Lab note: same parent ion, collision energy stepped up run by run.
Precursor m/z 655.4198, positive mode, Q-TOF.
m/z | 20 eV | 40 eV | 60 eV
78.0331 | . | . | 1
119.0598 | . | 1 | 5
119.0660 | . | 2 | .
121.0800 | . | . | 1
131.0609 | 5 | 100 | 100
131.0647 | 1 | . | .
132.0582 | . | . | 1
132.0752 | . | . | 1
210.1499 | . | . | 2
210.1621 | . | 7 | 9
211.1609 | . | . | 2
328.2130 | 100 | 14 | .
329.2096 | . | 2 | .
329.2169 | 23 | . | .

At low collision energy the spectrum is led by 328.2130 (C18H26N5O+); at high energy, 131.0609 (C8H7N2+) takes over.
Question: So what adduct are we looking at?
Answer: [2M+H]+
Question: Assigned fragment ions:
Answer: 328.2130 C18H26N5O+, 131.0609 C8H7N2+
Question: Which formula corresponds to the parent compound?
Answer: C18H25N5O
Question: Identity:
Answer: 7-methyl-N-({pyrazolo[1,5-a]pyridin-3-yl}methyl)-2,7-diazaspiro[4.5]decane-2-carboxamide
Question: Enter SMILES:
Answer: CN1CCCC2(CCN(C(=O)NCc3cnn4ccccc34)C2)C1
